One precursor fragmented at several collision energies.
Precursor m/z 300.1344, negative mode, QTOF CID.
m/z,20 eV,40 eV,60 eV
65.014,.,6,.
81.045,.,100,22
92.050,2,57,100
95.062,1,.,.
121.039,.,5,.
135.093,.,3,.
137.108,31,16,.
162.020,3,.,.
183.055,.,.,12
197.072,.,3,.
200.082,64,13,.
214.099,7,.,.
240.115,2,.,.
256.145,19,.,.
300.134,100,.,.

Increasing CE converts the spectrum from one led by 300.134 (C16H18N3O3-) to one led by 92.050 (C6H6N-).
1. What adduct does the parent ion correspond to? [M-H]-
2. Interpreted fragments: 256.145 C15H18N3O-; 200.082 C11H10N3O-; 183.055 C11H7N2O-; 137.108 C8H13N2-; 92.050 C6H6N-; 81.045 C4H5N2-
3. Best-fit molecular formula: C16H19N3O3
4. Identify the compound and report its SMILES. C(=O)(Nc1cccc(C(=O)O)c1)c1cnn(CC(C)C)c1C
